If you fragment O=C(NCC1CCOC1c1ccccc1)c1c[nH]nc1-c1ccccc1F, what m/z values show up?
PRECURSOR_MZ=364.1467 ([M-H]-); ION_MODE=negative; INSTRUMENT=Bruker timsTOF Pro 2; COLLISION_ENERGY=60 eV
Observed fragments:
161.0519|100 [C9H6FN2-]  141.0458|28 [C9H5N2-]  184.0517|20 [C10H6N3O-]  183.0443|19  196.0517|15 [C11H6N3O-]  133.0465|12  114.0353|11  186.0470|5 [C10H5FN3-]  155.0495|4 [C11H7O-]  90.0354|2  140.0271|2
